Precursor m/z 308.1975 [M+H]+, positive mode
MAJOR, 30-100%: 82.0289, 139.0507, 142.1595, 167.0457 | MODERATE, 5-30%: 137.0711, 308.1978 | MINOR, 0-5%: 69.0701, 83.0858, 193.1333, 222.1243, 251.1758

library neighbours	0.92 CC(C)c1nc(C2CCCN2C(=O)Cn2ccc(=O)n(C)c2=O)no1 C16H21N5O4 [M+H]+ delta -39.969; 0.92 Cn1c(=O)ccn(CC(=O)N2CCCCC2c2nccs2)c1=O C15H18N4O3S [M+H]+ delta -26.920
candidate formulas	C9H25N9OS (-0.2 ppm), C16H25N3O3 (+2.1 ppm), C14H22FN7 (-6.0 ppm); 14 CHNOPSFCl formulas within 10 ppm
formula	C16H25N3O3
smiles	CCCC1C(C)CCCN1C(=O)Cn1ccc(=O)n(C)c1=O
instrument	Bruker timsTOF Pro 2
collision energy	20/40/60 eV combined
ccs	173.9
